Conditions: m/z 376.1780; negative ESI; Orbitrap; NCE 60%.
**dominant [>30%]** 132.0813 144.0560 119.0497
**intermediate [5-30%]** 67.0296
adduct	[M-H]-
formula	C21H23N5O2
fragments	144.0560 C8H6N3-, 132.0813 C9H10N-, 119.0497 C8H7O-, 67.0296 C3H3N2-
smiles	CC1CN(C(=O)NCc2ccc(-n3ccnc3)nc2)CC(c2ccccc2)O1
